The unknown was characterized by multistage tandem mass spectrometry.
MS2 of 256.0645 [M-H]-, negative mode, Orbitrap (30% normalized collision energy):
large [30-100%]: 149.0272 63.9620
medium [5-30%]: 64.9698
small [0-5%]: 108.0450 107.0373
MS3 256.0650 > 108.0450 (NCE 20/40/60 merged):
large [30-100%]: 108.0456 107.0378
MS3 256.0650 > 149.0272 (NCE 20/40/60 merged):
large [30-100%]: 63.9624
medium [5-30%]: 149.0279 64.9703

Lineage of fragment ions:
C11H14NO4S- -(C5H8O3S)-> C6H6NO-
C11H14NO4S- -(C6H5NO)-> C5H9O3S-
1. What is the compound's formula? C11H15NO4S
2. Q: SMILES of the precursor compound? O=S(=O)(CC1CCCO1)Nc1ccccc1O
